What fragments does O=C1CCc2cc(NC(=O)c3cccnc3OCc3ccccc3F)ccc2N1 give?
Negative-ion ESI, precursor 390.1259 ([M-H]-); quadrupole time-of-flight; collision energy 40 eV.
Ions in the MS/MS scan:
161.072; 1000 (C9H9N2O-)
95.030; 188 (C6H4F-)
187.050; 185 (C10H7N2O2-)
280.071; 82 (C15H10N3O3-)
106.029; 69 (C6H4NO-)
133.040; 39 (C7H5N2O-)
75.025; 25 (C6H3-)
CCS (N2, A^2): 199.2
